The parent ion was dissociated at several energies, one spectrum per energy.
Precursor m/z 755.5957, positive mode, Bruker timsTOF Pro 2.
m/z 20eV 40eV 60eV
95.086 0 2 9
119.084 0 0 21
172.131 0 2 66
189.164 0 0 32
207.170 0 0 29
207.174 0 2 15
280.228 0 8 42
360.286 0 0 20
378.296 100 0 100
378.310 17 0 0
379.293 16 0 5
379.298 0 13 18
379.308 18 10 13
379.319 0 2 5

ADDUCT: [2M+H]+
FRAGMENTS: 280.228 C17H30NO2+, 207.174 C14H23O+, 189.164 C14H21+, 119.084 C9H11+
FORMULA: C23H39NO3
NAME: 10-[6-(2-methylbutan-2-yl)spiro[2.5]octane-1-carbonyl]-3,7-dioxa-10-azaspiro[5.6]dodecane
SMILES: C1CC(C(C)(C)CC)CCC12CC2C(=O)N1CCOC2(CCOCC2)CC1
